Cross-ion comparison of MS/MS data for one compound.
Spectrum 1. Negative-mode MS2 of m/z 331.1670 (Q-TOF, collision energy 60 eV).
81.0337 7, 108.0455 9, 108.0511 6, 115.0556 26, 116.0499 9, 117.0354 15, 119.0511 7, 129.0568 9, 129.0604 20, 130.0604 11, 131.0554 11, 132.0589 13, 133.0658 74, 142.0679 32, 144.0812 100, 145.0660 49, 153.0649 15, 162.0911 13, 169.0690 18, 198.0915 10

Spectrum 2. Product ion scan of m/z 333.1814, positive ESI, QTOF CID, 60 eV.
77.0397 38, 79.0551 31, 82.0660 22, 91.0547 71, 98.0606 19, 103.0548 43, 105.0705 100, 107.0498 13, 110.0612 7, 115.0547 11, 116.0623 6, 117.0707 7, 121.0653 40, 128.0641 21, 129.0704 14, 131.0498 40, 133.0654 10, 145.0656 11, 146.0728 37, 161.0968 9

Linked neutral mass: 332.1743 from 331.1670 as [M-H]-; 332.1741 from 333.1814 as [M+H]+
Formula: C18H24N2O4
Fragments: from the [M+H]+ precursor, 131.0498 C9H7O+, 121.0653 C8H9O+, 105.0705 C8H9+, 103.0548 C8H7+, 91.0547 C7H7+
Smiles: COc1ccccc1C1(CNC(=O)C2CCC(C(=O)O)NC2)CC1
Name: 5-({[1-(2-methoxyphenyl)cyclopropyl]methyl}carbamoyl)piperidine-2-carboxylic acid
